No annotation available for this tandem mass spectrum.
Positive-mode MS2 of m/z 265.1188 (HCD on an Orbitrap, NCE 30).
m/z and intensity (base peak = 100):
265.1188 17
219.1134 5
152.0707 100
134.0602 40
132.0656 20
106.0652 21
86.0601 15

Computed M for [M+H]+: 265.1188 - 1.0073 = 264.1115
Neutral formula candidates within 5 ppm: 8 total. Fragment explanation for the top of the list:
C13H16N2O4 +2.0 ppm, 100%
C10H17FN2O5 -2.4 ppm, 18%
C11H18F2N2OS +2.8 ppm, 18%
C14H12N6 -3.1 ppm, 10%
C13H16N2O4 explains the most fragment signal, so it is taken as the formula (+2.0 ppm, 7 rings plus double bonds).
Product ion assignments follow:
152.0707 C8H10NO2+, loss of C5H7NO2
134.0602 C8H8NO+, loss of C5H9NO3
132.0656 C5H10NO3+, loss of C8H7NO
106.0652 C7H8N+, loss of C6H9NO4
86.0601 C4H8NO+, loss of C9H9NO3
Structural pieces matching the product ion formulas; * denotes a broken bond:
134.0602 *C(=O)CCc1cccnc1
132.0656 *N1CCOCC1C(=O)O
106.0652 *CCc1cccnc1
86.0601 *C1COCCN1*
The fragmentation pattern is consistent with O=C(O)C1COCCN1C(=O)CCc1cccnc1, formula C13H16N2O4.
Be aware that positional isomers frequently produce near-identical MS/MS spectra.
